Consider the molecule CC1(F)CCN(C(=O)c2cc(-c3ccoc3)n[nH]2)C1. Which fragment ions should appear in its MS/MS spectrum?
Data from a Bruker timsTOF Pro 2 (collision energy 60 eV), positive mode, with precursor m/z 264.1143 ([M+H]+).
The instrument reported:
#m/z	Relative intensity	assignment
77.040	0.08
78.035	0.61
84.082	0.11	C5H10N+
94.029	0.11
105.035	0.11
105.045	0.58
106.029	0.75
118.030	0.10
119.025	0.03
133.040	1.00
134.025	0.80
161.035	0.50	C8H5N2O2+
Collision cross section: 156.9
